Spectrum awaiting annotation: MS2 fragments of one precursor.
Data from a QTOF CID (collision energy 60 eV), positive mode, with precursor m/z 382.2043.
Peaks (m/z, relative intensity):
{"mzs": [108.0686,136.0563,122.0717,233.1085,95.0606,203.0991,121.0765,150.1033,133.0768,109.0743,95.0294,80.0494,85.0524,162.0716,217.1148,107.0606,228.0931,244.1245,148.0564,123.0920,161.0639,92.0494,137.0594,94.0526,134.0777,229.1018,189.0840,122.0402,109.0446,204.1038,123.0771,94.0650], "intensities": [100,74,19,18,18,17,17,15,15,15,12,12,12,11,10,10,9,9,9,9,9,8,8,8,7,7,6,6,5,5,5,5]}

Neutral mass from [M+H]+: 382.2043 - 1.0073 = 381.1970 Da.
Considering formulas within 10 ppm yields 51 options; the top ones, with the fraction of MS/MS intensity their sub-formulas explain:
C21H24FN5O +1.4 ppm, 94%
C18H25F2N5O2 -1.6 ppm, 93%
C18H28FN5OS -7.4 ppm, 93%
C21H24FN5O (+1.4 ppm, RDBE 12) gives the best fit to the product ions.
Given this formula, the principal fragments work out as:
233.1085 C13H14FN2O+, loss of C8H11N3
203.0991 C12H12FN2+, loss of C9H13N3O
122.0717 C6H8N3+, loss of C15H17FN2O
121.0765 C7H9N2+, loss of C14H16FN3O
95.0606 C5H7N2+, loss of C16H18FN3O
95.0294 C6H4F+, loss of C15H21N5O
80.0494 C5H6N+, loss of C16H19FN4O
Annotated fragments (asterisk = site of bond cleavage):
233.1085 *OCC(*)c1c(C)nn(-c2ccccc2F)c1C
203.0991 *C(*)c1c(C)nn(-c2ccccc2F)c1C
122.0717 *N(*)Cc1cc(C)ncn1
95.0606 *c1cc(C)ncn1
Our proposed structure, Cc1cc(CN2CCOCC2c2c(C)nn(-c3ccccc3F)c2C)ncn1, matches the formula C21H24FN5O.
